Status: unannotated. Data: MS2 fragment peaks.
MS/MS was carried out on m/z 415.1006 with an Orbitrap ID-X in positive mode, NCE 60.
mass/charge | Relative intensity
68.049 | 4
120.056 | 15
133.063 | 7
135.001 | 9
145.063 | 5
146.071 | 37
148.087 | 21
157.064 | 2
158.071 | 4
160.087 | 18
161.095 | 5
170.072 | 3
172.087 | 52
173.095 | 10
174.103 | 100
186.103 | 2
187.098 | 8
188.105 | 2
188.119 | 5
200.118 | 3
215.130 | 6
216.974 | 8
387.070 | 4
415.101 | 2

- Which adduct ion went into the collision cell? [M+H]+
- Formula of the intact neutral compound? C18H18N6O2S2
- Moieties: sulfonamide; benzene ring; pyridine; pyrrolidine; imidazole
- Give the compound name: 4-[(3-{3-ETHYL-3H-IMIDAZO[4,5-B]PYRIDIN-2-YL}PYRROLIDIN-1-YL)SULFONYL]-2,1,3-BENZOTHIADIAZOLE
- Translate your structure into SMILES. CCn1c(C2CCN(S(=O)(=O)c3cccc4nsnc34)C2)nc2cccnc21
